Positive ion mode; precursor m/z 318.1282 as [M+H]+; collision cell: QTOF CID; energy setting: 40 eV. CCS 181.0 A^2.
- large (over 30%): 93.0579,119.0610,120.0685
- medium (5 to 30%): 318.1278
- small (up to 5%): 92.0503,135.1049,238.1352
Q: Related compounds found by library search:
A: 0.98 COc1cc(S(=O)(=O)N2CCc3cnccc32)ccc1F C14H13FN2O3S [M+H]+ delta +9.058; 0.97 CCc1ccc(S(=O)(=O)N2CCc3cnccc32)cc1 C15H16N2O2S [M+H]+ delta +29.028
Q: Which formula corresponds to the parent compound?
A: C16H19N3O2S
Q: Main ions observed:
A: 120.0685 C7H8N2+, 119.0610 C7H7N2+, 93.0579 C6H7N+, 92.0503 C6H6N+
Q: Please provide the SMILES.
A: CC(C)(C)c1ccc(S(=O)(=O)N2CCc3cnccc32)cn1
